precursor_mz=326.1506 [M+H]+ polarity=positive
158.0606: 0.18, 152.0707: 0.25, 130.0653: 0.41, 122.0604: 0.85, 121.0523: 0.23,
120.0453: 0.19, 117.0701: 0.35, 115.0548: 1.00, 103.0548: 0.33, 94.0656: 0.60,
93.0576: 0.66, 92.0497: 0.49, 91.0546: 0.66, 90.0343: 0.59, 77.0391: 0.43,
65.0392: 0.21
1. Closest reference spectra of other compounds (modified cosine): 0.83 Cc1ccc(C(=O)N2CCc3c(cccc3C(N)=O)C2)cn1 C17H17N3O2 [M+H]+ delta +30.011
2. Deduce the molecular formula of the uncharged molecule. C18H19N3O3
3. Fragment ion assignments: 122.0604 C7H8NO+, 115.0548 C9H7+, 94.0656 C6H8N+, 93.0576 C6H7N+, 92.0497 C6H6N+, 91.0546 C7H7+, 90.0343 C6H4N+, 77.0391 C6H5+
4. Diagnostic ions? 91.0546 = benzyl/tropylium; 77.0391 = phenyl
5. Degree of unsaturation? 11
6. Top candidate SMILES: COCc1cncc(C(=O)N2CCc3c(cccc3C(N)=O)C2)c1
7. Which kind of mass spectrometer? Bruker timsTOF Pro 2
8. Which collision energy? 60 eV
9. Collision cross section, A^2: 178.6
